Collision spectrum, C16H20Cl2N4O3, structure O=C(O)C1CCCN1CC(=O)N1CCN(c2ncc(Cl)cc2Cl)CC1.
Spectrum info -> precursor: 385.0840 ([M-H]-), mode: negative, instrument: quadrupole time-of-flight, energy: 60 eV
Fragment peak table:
160.9679,"23"
126.0550,"100"
126.0114,"6"
110.0603,"4"
108.0449,"5"
98.0231,"7"
CCS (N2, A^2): 215.6
